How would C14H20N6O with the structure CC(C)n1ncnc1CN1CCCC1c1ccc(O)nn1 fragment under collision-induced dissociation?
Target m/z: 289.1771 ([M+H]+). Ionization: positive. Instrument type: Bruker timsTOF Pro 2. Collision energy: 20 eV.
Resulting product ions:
peaks = [(178.098, 100, "C9H12N3O+"), (289.179, 39, "C14H21N6O+"), (153.114, 8, "C7H13N4+"), (193.146, 8, "C10H17N4+"), (161.071, 7, "C9H9N2O+"), (149.072, 6, "C8H9N2O+"), (137.071, 3, "C7H9N2O+")]
